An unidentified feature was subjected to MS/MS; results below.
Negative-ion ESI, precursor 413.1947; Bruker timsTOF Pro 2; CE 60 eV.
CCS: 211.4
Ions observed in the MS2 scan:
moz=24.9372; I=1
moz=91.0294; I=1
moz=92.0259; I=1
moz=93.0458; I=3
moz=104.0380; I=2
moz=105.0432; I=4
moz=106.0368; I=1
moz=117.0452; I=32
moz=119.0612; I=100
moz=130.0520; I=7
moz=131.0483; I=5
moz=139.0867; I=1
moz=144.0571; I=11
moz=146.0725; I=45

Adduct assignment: [M+HCOO]-. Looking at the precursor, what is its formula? C20H25N6O4-. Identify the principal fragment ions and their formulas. 146.0725 C8H8N3-; 119.0612 C7H7N2-; 117.0452 C7H5N2-. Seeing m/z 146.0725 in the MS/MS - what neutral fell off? C12H17N3O4. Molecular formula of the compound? C19H24N6O2. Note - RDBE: 11. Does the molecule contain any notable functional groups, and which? urea; pyridine; imidazole; pyrazole. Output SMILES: CC(C)n1cc(C2OCCC2NC(=O)NCc2ccc3cncn3c2)cn1.
